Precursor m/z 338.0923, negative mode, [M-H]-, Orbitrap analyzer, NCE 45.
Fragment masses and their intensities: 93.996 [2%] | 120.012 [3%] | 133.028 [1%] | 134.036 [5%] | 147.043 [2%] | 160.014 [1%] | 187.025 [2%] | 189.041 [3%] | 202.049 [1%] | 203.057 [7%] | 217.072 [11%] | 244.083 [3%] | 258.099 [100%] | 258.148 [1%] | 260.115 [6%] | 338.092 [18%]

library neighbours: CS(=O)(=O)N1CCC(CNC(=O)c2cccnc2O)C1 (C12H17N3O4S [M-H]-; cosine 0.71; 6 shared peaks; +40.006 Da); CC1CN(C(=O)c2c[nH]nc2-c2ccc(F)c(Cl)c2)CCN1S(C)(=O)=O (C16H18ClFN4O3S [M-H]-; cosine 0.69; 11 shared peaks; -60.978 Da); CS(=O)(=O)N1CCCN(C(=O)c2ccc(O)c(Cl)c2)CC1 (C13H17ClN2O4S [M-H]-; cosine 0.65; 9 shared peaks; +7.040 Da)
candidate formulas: C10H21ClF3N3O2S (+0.2 ppm), C13H17N5O4S (-1.6 ppm), C12H21NO8S (+2.3 ppm), C14H18N3O5P (+3.4 ppm); 38 CHNOPSFCl formulas within 5 ppm
formula: C13H17N5O4S
rdbe: 8
groups: amide; sulfonamide; pyridine; piperazine; imidazole
smiles: CC1CN(C(=O)c2cnc3[nH]c(=O)[nH]c3c2)CCN1S(C)(=O)=O
